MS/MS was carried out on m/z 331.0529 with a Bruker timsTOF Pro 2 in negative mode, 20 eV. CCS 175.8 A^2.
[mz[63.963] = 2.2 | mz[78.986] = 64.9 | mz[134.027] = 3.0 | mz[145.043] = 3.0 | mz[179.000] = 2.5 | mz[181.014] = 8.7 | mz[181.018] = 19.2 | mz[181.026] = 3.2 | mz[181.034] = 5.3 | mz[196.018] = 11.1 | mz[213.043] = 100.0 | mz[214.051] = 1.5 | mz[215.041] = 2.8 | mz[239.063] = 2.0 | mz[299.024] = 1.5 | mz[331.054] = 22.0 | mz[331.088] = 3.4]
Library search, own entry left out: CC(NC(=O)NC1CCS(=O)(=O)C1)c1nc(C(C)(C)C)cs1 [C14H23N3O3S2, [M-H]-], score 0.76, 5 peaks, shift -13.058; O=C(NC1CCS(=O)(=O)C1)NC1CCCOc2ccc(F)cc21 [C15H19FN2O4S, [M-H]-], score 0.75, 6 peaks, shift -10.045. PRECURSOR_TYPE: [M-H]-. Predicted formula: C13H17ClN2O4S. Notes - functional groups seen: sulfone, methoxy, urea, benzene ring, aryl chloride. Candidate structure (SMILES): O(C)c1ccc(Cl)cc1CNC(=O)NC1CCS(=O)(=O)C1. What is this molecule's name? 1-[(5-chloro-2-methoxyphenyl)methyl]-3-(1,1-dioxo-1lambda6-thiolan-3-yl)urea.
